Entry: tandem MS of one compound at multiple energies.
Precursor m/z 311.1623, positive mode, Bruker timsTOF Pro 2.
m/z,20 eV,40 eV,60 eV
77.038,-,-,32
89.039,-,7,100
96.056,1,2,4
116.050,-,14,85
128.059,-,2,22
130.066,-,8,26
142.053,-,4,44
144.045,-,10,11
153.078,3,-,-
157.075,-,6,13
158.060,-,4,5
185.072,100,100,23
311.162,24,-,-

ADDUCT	[M+H]+
FORMULA	C16H18N6O
SMILES	Cc1cc(C(=O)N(C)Cc2ncnn2C)nn1-c1ccccc1
NAME	N,5-dimethyl-N-[(1-methyl-1H-1,2,4-triazol-5-yl)methyl]-1-phenyl-1H-pyrazole-3-carboxamide
